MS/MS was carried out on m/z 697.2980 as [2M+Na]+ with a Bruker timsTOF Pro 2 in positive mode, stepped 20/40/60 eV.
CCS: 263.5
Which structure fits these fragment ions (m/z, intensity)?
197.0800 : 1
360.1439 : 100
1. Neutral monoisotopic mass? 337.1539
2. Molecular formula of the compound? C18H19N5O2
3. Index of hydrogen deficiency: 12
4. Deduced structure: COc1ccc(CNC(=O)Nc2ncn(Cc3ccccc3)n2)cc1
